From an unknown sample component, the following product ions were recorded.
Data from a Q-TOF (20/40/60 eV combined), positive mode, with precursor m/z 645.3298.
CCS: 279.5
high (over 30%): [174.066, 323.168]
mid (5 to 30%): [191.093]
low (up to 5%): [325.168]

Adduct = [2M+H]+
Neutral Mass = 322.1605
Precursor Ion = C32H41F4N8O2+
Fragments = 191.093 C9H11N4O+; 174.066 C9H8N3O+
Formula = C16H20F2N4O
Rdbe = 8
Groups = amide; pyrazole
Smiles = c1(C(=O)NC2CCC(C(F)F)CC2)cc(-c2ccn(C)c2)[nH]n1
